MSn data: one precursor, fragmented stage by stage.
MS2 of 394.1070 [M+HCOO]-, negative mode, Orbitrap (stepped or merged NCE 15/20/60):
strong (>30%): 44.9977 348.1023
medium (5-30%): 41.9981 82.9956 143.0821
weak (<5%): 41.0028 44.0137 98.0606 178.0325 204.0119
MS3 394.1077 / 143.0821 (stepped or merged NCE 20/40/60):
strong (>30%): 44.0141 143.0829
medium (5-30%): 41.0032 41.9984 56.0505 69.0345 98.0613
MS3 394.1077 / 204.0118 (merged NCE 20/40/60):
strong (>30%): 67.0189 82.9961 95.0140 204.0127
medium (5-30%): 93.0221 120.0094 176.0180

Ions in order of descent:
C17H20N3O6S-, minus C11H9NO4S gives C6H11N2O2-
C17H20N3O6S-, minus C7H14N2O4 gives C10H6NO2S-
Assigned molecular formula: C16H19N3O4S. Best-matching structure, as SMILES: Cc1oc(-c2cccs2)nc1CC(=O)N1CCC(O)(C(N)=O)CC1.
